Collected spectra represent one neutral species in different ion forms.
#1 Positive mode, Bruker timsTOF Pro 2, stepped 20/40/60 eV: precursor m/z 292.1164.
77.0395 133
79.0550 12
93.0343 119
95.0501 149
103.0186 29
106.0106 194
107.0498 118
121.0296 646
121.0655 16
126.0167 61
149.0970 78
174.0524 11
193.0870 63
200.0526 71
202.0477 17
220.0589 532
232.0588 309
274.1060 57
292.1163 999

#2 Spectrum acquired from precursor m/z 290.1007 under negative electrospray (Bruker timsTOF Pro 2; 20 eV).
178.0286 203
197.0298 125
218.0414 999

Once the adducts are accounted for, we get 291.1091 from 292.1164 as [M+H]+; 291.1080 from 290.1007 as [M-H]-.
FORMULA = C13H16F3NO3
FRAGMENTS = from the [M+H]+ precursor, 232.0588 C10H9F3NO2+, 220.0589 C9H9F3NO2+, 193.0870 C11H13O3+, 126.0167 C3H3F3NO+, 106.0106 C3H2F2NO+
SMILES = CCC(O)COc1ccc(C(=O)NCC(F)(F)F)cc1
NAME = 4-[(2S)-2-hydroxybutoxy]-N-(2,2,2-trifluoroethyl)benzamide
